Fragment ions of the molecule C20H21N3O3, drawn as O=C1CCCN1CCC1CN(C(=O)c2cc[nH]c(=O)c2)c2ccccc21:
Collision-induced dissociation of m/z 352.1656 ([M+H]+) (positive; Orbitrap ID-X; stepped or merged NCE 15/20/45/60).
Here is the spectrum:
352.1655 100 C20H22N3O3+
122.0240 55 C6H4NO2+
94.0290 53 C5H4NO+
56.0496 16 C3H6N+
98.0602 15 C5H8NO+
144.0812 13 C10H10N+
213.1389 12 C14H17N2+
67.0179 10 C4H3O+
